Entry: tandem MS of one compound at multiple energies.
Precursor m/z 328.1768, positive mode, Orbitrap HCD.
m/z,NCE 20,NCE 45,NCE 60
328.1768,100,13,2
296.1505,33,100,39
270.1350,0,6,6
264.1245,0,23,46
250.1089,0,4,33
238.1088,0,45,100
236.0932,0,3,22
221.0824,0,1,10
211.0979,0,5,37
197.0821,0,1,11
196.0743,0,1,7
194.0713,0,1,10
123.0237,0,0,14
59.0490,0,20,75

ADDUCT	[M+H]+
FRAGMENTS	296.1505 C16H18N5O+, 264.1245 C15H14N5+, 250.1089 C14H12N5+, 236.0932 C13H10N5+, 221.0824 C13H9N4+, 59.0490 C3H7O+
FORMULA	C17H21N5O2
SMILES	COCCN(CCOC)c1ncnc2c1cnn2-c1ccccc1
